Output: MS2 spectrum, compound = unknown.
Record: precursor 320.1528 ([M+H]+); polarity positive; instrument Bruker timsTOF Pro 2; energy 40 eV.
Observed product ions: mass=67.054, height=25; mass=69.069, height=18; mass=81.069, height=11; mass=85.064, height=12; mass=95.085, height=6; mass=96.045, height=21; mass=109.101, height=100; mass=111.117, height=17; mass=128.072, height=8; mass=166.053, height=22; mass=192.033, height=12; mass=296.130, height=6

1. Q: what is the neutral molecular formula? C14H25NO5S
2. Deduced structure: C1(C(=O)NC2CS(=O)(=O)CC2OC)CC(C)(C)OC1(C)C
3. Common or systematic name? N-(4-methoxy-1,1-dioxo-1lambda6-thiolan-3-yl)-2,2,5,5-tetramethyloxolane-3-carboxamide
